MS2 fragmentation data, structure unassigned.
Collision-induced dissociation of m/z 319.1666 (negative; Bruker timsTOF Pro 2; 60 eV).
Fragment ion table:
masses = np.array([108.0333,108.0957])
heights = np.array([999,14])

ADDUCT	[M-H]-
FORMULA	C17H24N2O4
SMILES	O=C(Nc1ccc(OC2CCCC2)nc1)C1(CO)CCOCC1
NAME	N-[6-(cyclopentyloxy)pyridin-3-yl]-4-(hydroxymethyl)oxane-4-carboxamide
